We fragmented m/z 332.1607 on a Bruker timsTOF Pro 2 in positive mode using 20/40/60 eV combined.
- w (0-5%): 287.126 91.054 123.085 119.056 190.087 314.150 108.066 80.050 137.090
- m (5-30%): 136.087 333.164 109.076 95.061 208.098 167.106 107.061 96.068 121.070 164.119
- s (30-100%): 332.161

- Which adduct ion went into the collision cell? [M+H]+
- Which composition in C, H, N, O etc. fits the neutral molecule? C17H21N3O4
- Translate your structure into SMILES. Cn1cc(C2CN(CCOc3cccc(C(=O)O)c3)CCO2)cn1
